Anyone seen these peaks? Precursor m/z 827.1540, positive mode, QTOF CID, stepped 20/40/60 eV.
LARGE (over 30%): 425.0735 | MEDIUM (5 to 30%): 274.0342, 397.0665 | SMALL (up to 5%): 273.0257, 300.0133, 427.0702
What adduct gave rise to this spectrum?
[2M+Na]+
Assigned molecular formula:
C18H18N4O3S2
